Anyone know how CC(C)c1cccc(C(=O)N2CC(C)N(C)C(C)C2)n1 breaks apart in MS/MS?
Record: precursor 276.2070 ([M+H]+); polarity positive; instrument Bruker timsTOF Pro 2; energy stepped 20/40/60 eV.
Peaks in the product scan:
# HIGH (>30%)
276.2073 258.1969 219.1497 205.1339 120.0813 93.0704
# MID (5-30%)
245.1654 242.1656 187.1231 103.0547 91.0547 77.0391
# LOW (<5%)
228.1502
Ion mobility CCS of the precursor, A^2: 168.3
